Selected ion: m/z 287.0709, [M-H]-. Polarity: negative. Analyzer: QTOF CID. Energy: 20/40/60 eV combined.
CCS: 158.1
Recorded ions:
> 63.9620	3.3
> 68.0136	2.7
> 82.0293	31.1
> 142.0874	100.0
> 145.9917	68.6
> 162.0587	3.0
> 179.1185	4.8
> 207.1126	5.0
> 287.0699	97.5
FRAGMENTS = 145.9917 C4H4NO3S-, 142.0874 C7H12NO2-, 82.0293 C4H4NO-
FORMULA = C11H16N2O5S
RDBE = 5
GROUPS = carboxylic acid, sulfonamide, piperidine
SMILES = CC1CCCN(S(=O)(=O)Cc2ccon2)C1C(=O)O
NAME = 3-methyl-1-[(1,2-oxazol-3-yl)methanesulfonyl]piperidine-2-carboxylic acid
